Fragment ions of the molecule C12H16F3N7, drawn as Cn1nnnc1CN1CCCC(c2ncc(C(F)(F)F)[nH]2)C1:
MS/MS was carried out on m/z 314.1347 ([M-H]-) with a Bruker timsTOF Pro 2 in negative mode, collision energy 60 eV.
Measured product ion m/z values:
>30%: [161.0336 [C6H4F3N2-]; 174.0424 [C7H5F3N2-]]
5-30%: [187.0489 [C8H6F3N2-]; 141.0270 [C6H3F2N2-]; 148.0253 [C5H3F3N2-]; 186.0276; 88.0004; 117.0451; 143.0605 [C9H7N2-]; 230.0894]
<5%: [91.0305 [C5H3N2-]; 147.0364; 159.0209; 185.0346 [C8H4F3N2-]; 134.0383; 173.0353 [C7H4F3N2-]; 155.0444 [C7H5F2N2-]; 153.0272 [C7H3F2N2-]; 218.0888; 74.0040 [C5N-]]
